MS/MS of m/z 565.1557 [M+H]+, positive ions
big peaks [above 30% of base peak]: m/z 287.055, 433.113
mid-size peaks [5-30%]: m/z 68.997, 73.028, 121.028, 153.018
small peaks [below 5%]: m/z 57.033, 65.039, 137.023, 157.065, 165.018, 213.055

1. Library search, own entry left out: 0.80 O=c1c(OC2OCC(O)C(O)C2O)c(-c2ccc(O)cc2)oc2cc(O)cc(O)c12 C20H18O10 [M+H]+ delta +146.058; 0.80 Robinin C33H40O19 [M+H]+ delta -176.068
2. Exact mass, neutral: 564.1479
3. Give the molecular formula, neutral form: C26H28O14
4. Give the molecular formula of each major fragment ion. 433.113 C21H21O10+; 287.055 C15H11O6+; 153.018 C7H5O4+; 73.028 C3H5O2+; 68.997 C3HO2+
5. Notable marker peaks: 153.018 = flavonoid A-ring RDA ion (1,3A+)
6. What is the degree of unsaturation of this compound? 13
7. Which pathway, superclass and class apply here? Shikimates and Phenylpropanoids > Flavonoids > Flavonols
8. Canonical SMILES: CC1OC(Oc2cc(O)c3c(=O)c(OC4OCC(O)C(O)C4O)c(-c4ccc(O)cc4)oc3c2)C(O)C(O)C1O
9. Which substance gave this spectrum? Kaenpferol 3-xyloside 7-rhamnoside
10. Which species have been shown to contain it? Vicia faba, Lotus tenuis and 2 more
11. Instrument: Orbitrap ID-X, MSn scans merged into one pseudo-MS2
12. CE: stepped or merged NCE 15/20/40/60
